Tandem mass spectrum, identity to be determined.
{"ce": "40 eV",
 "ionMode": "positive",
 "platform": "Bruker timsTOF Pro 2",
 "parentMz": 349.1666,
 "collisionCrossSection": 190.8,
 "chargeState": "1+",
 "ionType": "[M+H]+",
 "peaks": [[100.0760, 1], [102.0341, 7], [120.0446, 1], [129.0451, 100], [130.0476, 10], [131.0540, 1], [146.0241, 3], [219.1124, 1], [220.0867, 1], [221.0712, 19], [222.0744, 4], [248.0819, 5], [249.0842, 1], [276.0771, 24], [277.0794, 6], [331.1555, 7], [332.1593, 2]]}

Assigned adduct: [M+H]+. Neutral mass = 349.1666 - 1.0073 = 348.1593 Da.
The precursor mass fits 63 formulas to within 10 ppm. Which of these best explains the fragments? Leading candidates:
C20H20N4O2 +2.0 ppm, 88%
C15H21ClN8 +4.5 ppm, 81%
C13H17FN10O +6.4 ppm, 79%
In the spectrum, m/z 331.1555 is attributed to C20H19N4O+ from C20H20N4O2, which C15H21ClN8 cannot reproduce.
The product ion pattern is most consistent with C20H20N4O2 (mass error +2.0 ppm, RDBE 13).
Assigned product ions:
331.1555 C20H19N4O+, loss of water (H2O)
276.0771 C16H10N3O2+, loss of diethylamine (C4H11N)
248.0819 C15H10N3O+, loss of C5H11NO
146.0241 C8H4NO2+, loss of C12H17N3
129.0451 C8H5N2+, loss of C12H16N2O2
102.0341 C7H4N+, loss of C13H17N3O2
Putative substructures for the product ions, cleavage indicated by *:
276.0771 *C(=O)c1cccc(NC(=O)c2cnc3ccccc3n2)c1
248.0819 *c1cccc(NC(=O)c2cnc3ccccc3n2)c1
146.0241 *C(=O)Nc1cccc(C(*)=O)c1
129.0451 *c1cnc2ccccc2n1
Verdict: O=C(c1cccc(NC(=O)c2cnc3ccccc3n2)c1)N(CC)CC (formula C20H20N4O2).
